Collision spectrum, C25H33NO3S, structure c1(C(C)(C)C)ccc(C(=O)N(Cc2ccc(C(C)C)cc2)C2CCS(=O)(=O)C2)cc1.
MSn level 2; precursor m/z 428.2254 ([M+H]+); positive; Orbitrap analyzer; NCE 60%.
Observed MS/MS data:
big peaks | 105.070 [C8H9+]	133.101 [C10H13+]
mid-size peaks | 91.054 [C7H7+]	118.077 [C9H10+]	131.085 [C10H11+]	161.096 [C11H13O+]
small peaks | 93.070 [C7H9+]	117.070 [C9H9+]
